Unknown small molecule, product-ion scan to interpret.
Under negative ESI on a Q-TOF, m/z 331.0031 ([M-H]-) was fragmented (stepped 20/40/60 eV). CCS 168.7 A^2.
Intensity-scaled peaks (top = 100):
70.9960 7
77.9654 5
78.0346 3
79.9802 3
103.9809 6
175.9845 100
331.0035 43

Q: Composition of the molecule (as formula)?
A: C12H10F2N2O3S2
Q: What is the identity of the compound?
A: N-(3,4-difluorophenyl)-3-methyl-5-sulfamoylthiophene-2-carboxamide
Q: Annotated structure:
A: Cc1cc(S(N)(=O)=O)sc1C(=O)Nc1ccc(F)c(F)c1
